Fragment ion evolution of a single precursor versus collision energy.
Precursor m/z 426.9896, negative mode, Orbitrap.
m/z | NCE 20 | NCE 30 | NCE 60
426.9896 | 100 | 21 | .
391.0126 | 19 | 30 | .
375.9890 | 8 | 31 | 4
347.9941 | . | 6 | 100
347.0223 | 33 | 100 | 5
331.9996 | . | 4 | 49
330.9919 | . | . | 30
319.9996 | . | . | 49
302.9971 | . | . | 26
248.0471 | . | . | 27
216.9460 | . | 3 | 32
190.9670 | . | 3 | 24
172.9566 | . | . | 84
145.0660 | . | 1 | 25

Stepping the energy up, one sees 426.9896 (C19H14Cl3O5-) lose its lead to 347.9941 (C17H10Cl2O4-).
What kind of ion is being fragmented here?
[M-H]-
Q: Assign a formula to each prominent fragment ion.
391.0126 C19H13Cl2O5-, 375.9890 C18H10Cl2O5-, 347.9941 C17H10Cl2O4-, 347.0223 C18H13Cl2O3-, 331.9996 C17H10Cl2O3-, 216.9460 C8H3Cl2O3-, 190.9670 C7H5Cl2O2-, 172.9566 C7H3Cl2O-
Which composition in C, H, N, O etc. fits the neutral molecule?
C19H15Cl3O5
What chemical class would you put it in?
Phenylpropanoids and polyketides / Depsides and depsidones
What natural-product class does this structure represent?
Polyketides / Aromatic polyketides
Proposed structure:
c1(Cl)c(C)c2c(c(Cl)c1O)Oc1c(c(C)c(O)c(Cl)c1C(C)=CC)OC2=O
Name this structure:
Ustin
